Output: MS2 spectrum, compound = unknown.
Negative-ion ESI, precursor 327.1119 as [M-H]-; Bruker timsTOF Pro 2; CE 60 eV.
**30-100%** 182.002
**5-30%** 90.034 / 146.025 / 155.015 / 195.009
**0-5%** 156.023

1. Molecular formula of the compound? C15H21ClN2O4
2. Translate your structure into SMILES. COc1cc(Cl)c(C)cc1NC(=O)CN(CC(=O)O)C(C)C
3. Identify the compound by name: 2-({[(4-chloro-2-methoxy-5-methylphenyl)carbamoyl]methyl}(propan-2-yl)amino)acetic acid
